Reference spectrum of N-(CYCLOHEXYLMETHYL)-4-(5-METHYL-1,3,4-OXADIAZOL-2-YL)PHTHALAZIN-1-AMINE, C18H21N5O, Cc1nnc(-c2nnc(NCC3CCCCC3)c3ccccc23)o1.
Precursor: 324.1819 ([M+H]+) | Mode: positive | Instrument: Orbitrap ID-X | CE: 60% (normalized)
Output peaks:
- s > 30 %: 55.0540,144.0553
- m 5–30 %: 67.0538,69.0695,83.0236,95.0852,97.1007,117.0443,129.0444,146.0710,158.0709,162.0659,187.0615
- w ≤ 5 %: 131.0601,228.0880
